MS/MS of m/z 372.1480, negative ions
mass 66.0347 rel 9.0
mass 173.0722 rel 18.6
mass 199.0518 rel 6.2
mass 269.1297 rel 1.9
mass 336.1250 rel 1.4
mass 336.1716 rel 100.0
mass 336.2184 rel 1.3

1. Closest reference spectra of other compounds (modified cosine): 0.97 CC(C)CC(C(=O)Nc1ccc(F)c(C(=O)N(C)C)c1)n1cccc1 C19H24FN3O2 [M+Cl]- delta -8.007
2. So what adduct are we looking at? [M+Cl]-
3. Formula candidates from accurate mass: C12H27N5O4S (+0.7 ppm), C20H23N3O2 (-1.3 ppm), C12H25ClFN7O (-2.1 ppm); 15 CHNOPSFCl formulas within 5 ppm
4. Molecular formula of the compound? C20H23N3O2
5. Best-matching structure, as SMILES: c12cc(NC(=O)C(CC(C)C)n3cccc3)ccc1c(C)cc(=O)[nH]2
6. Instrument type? Orbitrap ID-X, MSn scans merged into one pseudo-MS2
7. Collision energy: stepped or merged NCE 15/20/40/60
